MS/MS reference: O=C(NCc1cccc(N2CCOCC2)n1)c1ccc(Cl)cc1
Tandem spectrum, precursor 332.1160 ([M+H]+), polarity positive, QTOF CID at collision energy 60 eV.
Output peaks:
strong (>30%): 111.000 138.995
medium (5-30%): 75.023 120.069 106.066 133.077
Collision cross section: 179.3
